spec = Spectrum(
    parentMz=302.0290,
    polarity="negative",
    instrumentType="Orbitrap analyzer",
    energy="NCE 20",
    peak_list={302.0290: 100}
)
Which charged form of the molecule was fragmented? [M-H]-. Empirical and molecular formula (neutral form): C12H15Cl2N3S.
